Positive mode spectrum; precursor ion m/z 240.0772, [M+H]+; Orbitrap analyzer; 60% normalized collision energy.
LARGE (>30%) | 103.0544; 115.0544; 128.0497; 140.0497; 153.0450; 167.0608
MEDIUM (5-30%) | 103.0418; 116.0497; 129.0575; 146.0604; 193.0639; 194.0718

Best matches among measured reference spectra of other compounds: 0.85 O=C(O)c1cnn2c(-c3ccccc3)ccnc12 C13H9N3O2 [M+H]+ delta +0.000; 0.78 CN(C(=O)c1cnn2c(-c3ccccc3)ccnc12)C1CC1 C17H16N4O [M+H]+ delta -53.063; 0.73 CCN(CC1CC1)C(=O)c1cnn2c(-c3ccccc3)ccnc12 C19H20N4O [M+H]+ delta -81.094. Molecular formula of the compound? C13H9N3O2. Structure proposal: O=C(O)c1cc2nccc(-c3ccccc3)n2n1.
